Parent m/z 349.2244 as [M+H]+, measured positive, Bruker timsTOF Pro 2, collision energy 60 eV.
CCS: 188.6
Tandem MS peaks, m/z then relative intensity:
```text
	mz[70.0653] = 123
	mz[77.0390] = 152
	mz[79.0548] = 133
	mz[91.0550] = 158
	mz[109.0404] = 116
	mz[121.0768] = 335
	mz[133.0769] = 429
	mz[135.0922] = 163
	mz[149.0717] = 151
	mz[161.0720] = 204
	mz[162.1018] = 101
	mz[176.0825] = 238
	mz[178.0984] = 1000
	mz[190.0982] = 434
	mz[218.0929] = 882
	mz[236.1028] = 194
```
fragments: 236.1028 C11H14N3O3+, 218.0929 C11H12N3O2+, 190.0982 C10H12N3O+, 178.0984 C9H12N3O+, 176.0825 C9H10N3O+, 161.0720 C9H9N2O+, 133.0769 C8H9N2+, 121.0768 C7H9N2+
formula: C18H28N4O3
rdbe: 7
groups: amide; piperidine; pyrazole
smiles: CC1CCCC(OCC(=O)N2CCCC(c3cc(C(N)=O)[nH]n3)C2)C1
